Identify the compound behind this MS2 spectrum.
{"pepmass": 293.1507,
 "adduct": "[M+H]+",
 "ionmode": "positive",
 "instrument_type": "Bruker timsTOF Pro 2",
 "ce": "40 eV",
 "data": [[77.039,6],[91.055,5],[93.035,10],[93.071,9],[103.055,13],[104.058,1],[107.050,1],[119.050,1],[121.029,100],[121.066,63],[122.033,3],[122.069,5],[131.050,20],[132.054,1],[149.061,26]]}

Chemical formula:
C15H20N2O4
Deduced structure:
CCOc1ccccc1C(=O)N1CCOC(C(=O)NC)C1
